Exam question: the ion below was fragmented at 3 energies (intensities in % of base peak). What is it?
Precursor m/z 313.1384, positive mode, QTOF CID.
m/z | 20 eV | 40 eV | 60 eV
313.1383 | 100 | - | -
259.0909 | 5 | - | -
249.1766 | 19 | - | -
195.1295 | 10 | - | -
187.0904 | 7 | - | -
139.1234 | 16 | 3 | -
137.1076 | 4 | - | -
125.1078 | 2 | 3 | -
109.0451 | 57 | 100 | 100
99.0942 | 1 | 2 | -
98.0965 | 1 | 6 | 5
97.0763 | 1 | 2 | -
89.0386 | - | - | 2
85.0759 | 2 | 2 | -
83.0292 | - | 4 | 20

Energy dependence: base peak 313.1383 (C15H22FN2O2S+) at low CE -> 109.0451 (C7H6F+) at high CE.
adduct	[M+H]+
fragments	139.1234 C8H15N2+, 109.0451 C7H6F+
formula	C15H21FN2O2S
smiles	O=S(=O)(Cc1ccccc1F)N1CCN(CC2CC2)CC1
